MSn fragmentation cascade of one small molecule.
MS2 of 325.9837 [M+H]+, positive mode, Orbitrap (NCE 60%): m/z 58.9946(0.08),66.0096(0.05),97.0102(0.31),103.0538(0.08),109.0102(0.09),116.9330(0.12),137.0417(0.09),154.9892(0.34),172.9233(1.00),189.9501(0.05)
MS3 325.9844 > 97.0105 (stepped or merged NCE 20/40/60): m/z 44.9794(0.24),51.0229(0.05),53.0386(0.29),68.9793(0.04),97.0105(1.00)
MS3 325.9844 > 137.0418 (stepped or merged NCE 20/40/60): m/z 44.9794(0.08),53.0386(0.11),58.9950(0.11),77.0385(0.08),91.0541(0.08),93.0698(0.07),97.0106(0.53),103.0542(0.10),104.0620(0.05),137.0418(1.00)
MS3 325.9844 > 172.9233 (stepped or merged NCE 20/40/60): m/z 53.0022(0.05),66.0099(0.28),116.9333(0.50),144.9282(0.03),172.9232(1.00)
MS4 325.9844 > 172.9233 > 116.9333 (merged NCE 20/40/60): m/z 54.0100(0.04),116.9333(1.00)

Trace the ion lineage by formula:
C13H13BrNO2S+ -(C8H8BrNO2)-> C5H5S+
C13H13BrNO2S+ -(C5H4BrNO2)-> C8H9S+
C13H13BrNO2S+ -(C8H11NS)-> C5H2BrO2+ -(C2O2)-> C3H2Br+
Best-fit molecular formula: C13H12BrNO2S. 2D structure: O=C(NCC1(c2ccsc2)CC1)c1ccc(Br)o1.
